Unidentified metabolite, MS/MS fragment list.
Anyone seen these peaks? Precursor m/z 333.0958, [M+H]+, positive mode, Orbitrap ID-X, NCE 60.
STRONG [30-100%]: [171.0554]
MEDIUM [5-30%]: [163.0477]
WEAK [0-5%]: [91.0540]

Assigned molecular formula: C16H11F3N4O
Inferred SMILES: c1(NC(=O)c2cc(C(F)(F)F)nc(C)n2)cccc2ncccc12
